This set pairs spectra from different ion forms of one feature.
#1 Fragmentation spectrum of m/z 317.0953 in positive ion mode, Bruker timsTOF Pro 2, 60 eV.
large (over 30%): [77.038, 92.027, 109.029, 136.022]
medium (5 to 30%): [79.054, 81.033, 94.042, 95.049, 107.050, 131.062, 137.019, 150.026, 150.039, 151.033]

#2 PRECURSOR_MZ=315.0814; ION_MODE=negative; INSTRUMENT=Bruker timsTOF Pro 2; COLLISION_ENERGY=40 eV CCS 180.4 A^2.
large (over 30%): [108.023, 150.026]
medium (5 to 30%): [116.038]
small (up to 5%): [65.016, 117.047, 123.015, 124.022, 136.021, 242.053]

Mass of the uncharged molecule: 316.0880 from 317.0953 as [M+H]+, 316.0887 from 315.0814 as [M-H]-.
Question: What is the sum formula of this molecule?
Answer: C16H16N2O3S
Question: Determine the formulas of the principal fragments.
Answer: from the [M+H]+ precursor, 136.022 C7H6NS+; 109.029 C6H5O2+; 95.049 C6H7O+; 92.027 C6H4O+; 77.038 C6H5+
Question: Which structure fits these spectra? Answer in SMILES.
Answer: COc1ccc(OCC(=O)Nc2sc(C)c(C)c2C#N)cc1
